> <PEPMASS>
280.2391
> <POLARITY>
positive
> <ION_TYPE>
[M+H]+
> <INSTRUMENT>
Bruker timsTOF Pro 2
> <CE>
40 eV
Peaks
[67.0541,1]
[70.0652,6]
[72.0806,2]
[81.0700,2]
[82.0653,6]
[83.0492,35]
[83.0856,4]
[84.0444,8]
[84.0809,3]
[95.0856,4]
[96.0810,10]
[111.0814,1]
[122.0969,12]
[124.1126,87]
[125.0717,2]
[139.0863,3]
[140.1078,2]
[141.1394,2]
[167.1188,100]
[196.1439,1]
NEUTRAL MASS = 279.2311
PRECURSOR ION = C16H30N3O+
FRAGMENTS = 167.1188 C9H15N2O+, 124.1126 C8H14N+, 122.0969 C8H12N+, 96.0810 C6H10N+, 83.0492 C5H7O+
DIAGNOSTIC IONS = 84.0809 = tetrahydropyridinium (piperidine type)
FORMULA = C16H29N3O
RDBE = 4
GROUPS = tertiary amine; urea; piperidine
SMILES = CC1(C)CN(C(=O)NC2CCN(C3CC3)CC2)C1(C)C
